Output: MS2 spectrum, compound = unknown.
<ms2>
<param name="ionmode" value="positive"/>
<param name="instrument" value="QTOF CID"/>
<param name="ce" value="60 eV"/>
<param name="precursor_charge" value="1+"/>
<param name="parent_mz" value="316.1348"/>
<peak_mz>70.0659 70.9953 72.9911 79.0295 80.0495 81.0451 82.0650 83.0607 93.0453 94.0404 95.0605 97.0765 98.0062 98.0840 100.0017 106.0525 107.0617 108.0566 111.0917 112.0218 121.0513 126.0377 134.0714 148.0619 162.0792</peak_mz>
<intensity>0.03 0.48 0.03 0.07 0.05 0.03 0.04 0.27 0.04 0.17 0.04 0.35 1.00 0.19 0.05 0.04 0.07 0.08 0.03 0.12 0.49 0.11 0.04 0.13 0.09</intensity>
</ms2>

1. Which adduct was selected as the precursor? [M+H]+
2. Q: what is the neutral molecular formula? C14H17N7S
3. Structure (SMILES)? CC1CN(Cc2cscn2)CCN1c1ccc2nncn2n1
